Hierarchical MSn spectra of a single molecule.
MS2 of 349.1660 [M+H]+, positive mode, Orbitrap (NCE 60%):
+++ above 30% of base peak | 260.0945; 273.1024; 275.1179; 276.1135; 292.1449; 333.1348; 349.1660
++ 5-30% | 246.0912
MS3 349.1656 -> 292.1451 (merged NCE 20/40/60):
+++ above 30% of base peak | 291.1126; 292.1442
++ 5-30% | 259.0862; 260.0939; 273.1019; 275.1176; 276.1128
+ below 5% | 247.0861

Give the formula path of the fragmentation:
C20H21N4O2+ -(C2H3NO)-> C18H18N3O+
FORMULA: C20H20N4O2
CLASS: Bipyridines and oligopyridines
SMILES: c1(-c2ccc(C(=O)NC)nc2)cnc(N)c(-c2ccc(O)cc2)c1CC
